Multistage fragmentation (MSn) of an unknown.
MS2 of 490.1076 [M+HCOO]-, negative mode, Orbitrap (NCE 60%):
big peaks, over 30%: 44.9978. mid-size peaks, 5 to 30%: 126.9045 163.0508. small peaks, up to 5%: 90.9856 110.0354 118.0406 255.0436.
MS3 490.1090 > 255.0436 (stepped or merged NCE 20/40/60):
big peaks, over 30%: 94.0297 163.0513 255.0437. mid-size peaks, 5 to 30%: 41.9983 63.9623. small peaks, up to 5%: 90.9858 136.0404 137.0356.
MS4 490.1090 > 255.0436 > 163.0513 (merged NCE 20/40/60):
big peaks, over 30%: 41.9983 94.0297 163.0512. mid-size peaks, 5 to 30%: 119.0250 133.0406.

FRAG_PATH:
C22H21FN3O7S- -(C12H10FNO3)-> C10H11N2O4S- -(C2H4O2S)-> C8H7N2O2-
Identify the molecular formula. C21H20FN3O5S
What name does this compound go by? Basmisanil
Can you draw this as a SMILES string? Cc1onc(-c2ccc(F)cc2)c1COc1ccc(C(=O)N2CCS(=O)(=O)CC2)cn1
